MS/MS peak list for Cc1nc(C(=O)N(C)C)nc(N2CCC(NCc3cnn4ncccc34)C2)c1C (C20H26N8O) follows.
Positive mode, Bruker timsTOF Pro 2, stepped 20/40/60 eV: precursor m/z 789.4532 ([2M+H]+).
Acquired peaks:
INTENSE (>30%) at m/z 395.231.
MODERATE (5-30%) at m/z 132.056.
FAINT (<5%) at m/z 276.184.
Ion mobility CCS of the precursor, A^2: 262.8
